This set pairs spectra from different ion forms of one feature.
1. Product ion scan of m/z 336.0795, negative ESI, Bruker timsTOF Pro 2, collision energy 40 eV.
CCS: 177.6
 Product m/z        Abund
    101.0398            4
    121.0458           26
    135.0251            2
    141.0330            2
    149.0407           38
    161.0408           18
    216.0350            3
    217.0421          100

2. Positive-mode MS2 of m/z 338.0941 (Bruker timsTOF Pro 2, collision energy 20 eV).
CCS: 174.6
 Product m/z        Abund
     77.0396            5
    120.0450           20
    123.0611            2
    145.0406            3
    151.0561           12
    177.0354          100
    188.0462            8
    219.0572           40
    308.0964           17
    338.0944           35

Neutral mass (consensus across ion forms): 337.0868 from 336.0795 as [M-H]-; 337.0868 from 338.0941 as [M+H]+
1. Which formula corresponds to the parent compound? C18H12FN3O3
2. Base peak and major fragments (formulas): from the [M+H]+ precursor, 177.0354 C10H6FO2+; 151.0561 C9H8FO+
3. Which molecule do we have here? 5-fluoro-3-methyl-N-(4-phenyl-1,2,5-oxadiazol-3-yl)-1-benzofuran-2-carboxamide
4. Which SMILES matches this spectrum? Cc1c(C(=O)Nc2nonc2-c2ccccc2)oc2ccc(F)cc12
